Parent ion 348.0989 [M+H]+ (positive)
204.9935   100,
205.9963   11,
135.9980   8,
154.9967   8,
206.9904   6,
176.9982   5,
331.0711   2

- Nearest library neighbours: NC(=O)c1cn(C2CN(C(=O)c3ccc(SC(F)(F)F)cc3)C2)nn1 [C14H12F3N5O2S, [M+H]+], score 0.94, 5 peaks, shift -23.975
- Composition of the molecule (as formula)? C14H16F3N3O2S
- Can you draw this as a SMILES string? NC(=O)N1CCCN(C(=O)c2ccccc2SC(F)(F)F)CC1
- Instrument: Bruker timsTOF Pro 2
- Collision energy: 40 eV
- CCS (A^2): 163.8
